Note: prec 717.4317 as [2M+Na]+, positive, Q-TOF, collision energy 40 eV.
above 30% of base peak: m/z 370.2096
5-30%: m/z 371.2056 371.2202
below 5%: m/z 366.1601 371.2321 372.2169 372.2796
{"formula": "C19H29N3O3"}
